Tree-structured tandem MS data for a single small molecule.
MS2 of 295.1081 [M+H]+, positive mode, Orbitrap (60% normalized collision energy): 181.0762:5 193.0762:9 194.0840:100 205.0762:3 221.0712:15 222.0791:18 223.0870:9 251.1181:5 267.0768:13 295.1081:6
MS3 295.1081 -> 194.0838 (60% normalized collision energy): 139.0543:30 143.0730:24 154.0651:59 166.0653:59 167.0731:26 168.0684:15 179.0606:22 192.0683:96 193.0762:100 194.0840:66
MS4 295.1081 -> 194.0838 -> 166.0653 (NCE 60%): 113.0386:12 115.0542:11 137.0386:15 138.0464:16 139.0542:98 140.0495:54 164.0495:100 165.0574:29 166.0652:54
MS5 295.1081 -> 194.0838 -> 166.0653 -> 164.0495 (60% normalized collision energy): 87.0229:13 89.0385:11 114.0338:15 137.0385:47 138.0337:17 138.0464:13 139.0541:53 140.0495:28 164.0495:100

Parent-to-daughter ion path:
C17H15N2O3+ -(C4H5O3)-> C13H10N2+ -(CH2N)-> C12H8N+ -(H2)-> C12H6N+
Question: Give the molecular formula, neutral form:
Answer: C17H14N2O3
Question: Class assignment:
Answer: Quinoline carboxylic acids
Question: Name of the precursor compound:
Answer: Rosoxacin
Question: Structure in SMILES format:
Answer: CCn1cc(C(=O)O)c(=O)c2ccc(-c3ccncc3)cc21
